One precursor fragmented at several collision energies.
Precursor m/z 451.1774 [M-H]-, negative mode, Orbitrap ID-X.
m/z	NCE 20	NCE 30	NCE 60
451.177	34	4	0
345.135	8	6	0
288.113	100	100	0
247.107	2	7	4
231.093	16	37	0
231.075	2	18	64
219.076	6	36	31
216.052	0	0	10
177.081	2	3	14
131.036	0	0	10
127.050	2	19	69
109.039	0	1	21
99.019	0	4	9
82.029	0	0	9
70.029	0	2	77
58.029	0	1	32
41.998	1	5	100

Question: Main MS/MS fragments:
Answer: 219.076 C11H11N2O3-, 216.052 C11H8N2O3-, 127.050 C5H7N2O2-, 109.039 C5H5N2O-, 70.029 C3H4NO-, 58.029 C2H4NO-, 41.998 CNO-
Question: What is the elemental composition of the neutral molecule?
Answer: C24H25FN4O4
Question: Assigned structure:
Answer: COc1ccccc1CN1C(=O)NC(CCC(=O)NCCc2c[nH]c3ccc(F)cc23)C1=O
